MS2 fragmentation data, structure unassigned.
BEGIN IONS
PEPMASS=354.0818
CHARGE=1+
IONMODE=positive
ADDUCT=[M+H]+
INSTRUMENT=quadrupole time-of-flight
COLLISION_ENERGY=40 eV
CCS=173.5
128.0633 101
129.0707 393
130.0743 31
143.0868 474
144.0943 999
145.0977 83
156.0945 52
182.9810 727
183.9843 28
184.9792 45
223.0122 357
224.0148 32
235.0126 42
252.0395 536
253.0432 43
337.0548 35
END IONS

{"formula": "C15H20BrN3O2", "groups": "amide, tertiary amine, urea, benzene ring, pyrrolidine, aryl bromide", "smiles": "Cc1cc(C2CCCN2CCC(=O)NC(N)=O)ccc1Br", "name": "{3-[2-(4-bromo-3-methylphenyl)pyrrolidin-1-yl]propanoyl}urea"}
